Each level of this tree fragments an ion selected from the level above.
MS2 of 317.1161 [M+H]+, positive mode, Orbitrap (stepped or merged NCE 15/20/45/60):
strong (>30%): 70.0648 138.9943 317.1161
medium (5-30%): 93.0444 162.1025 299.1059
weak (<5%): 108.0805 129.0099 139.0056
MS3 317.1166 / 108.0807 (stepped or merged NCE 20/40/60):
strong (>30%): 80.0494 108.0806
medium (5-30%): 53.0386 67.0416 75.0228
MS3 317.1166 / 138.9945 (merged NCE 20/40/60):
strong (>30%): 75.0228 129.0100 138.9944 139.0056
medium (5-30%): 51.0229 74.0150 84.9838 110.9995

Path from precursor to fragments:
C16H18ClN4O+, minus C9H8ClN3O gives C7H10N+
C16H18ClN4O+, minus C9H14N4 gives C7H4ClO+
Which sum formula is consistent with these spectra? C16H17ClN4O
SMILES: c1cnc(CNC(=O)c2cccc(Cl)c2)nc1N1CCCC1
